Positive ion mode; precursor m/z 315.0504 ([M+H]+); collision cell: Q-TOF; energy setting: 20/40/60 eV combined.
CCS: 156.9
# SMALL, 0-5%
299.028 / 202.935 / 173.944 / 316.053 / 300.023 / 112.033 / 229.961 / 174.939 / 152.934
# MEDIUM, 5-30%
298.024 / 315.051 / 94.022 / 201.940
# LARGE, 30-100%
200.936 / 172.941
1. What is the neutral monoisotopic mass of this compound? 314.0430
2. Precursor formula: C13H17BrFN2O+
3. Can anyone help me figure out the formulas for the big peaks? 298.024 C13H14BrFNO+; 200.936 C7H3BrFO+; 172.941 C6H3BrF+; 94.022 C6H3F+
4. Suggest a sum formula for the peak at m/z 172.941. C6H3BrF+
5. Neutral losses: H3N (ammonia) to 298.024
6. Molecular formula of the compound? C13H16BrFN2O
7. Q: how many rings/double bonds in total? 6
8. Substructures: amide; primary amine; benzene ring; piperidine; aryl fluoride; aryl bromide
9. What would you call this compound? 1-(2-bromo-5-fluorobenzoyl)-2-methylpiperidin-4-amine
10. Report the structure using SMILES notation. CC1CC(N)CCN1C(=O)c1cc(F)ccc1Br
